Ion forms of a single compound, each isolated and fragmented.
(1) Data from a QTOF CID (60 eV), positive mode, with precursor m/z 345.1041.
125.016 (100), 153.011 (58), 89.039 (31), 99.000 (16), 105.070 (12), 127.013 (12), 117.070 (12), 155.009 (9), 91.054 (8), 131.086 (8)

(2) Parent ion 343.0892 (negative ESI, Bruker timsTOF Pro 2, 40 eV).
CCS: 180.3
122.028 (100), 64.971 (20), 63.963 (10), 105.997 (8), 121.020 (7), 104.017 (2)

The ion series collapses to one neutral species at 344.0968 from 345.1041 as [M+H]+, 344.0965 from 343.0892 as [M-H]-.
MolecularFormula: C15H21ClN2O3S
Major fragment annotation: from the [M+H]+ precursor, 153.011 C8H6ClO+; 125.016 C7H6Cl+; 91.054 C7H7+; 89.039 C7H5+
What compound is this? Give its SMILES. Cc1ccc(C(=O)N2CCC(S(=O)(=O)NC(C)C)C2)c(Cl)c1
Which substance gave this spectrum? 1-(2-chloro-4-methylbenzoyl)-N-(propan-2-yl)pyrrolidine-3-sulfonamide
